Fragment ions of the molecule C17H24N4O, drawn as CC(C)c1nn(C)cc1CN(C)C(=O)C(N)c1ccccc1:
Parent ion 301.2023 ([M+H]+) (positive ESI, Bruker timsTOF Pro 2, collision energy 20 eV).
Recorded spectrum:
112.1121 0.03, 121.0674 0.08, 137.1081 1.00, 142.1230 0.40, 153.1027 0.02
CCS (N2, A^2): 175.2
